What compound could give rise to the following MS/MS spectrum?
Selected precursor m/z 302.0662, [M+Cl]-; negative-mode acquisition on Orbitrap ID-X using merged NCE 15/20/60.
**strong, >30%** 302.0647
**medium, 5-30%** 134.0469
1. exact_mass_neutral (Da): 267.0968
2. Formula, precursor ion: C10H13ClN5O4-
3. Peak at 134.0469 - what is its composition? C5H4N5-
4. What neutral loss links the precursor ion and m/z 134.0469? C5H9ClO4
5. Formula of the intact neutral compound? C10H13N5O4
6. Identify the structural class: Purine nucleosides
7. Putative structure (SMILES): Nc1ncnc2c1ncn2C1OC(CO)C(O)C1O
8. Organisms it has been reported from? Crocus sativus, Ophiocordyceps sinensis and others
